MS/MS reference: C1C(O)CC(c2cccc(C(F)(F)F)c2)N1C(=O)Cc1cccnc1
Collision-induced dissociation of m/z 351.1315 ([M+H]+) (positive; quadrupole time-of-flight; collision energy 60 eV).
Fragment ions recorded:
120.045 (100, C7H6NO+), 93.058 (87, C6H7N+), 92.050 (75), 153.052 (20, C9H7F2+), 194.078 (15, C11H10F2N+), 193.071 (13), 80.051 (13), 212.089 (11), 127.036 (10), 210.073 (10), 147.061 (9), 177.052 (8), 192.062 (7, C11H8F2N+), 174.071 (7), 211.079 (7), 154.061 (7), 133.046 (7), 127.055 (6), 129.070 (6, C10H9+), 167.068 (6)
